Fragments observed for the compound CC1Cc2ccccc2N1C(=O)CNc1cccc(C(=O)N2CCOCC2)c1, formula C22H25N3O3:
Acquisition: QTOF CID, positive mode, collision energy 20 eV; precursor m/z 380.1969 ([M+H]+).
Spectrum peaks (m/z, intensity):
380.1979 68 C22H26N3O3+
311.1394 3
293.1292 100 C18H17N2O2+
219.1135 96 C12H15N2O2+
134.0969 49 C9H12N+
